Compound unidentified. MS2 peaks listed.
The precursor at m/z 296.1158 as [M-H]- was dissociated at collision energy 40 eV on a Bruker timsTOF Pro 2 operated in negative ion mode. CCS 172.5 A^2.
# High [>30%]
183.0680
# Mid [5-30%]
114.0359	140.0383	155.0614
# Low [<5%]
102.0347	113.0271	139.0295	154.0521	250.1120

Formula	C15H15N5O2
Groups	carboxylic acid, benzene ring, pyrrolidine
Smiles	Cc1nnc2c3ccccc3c(N3CCCC3C(=O)O)nn12
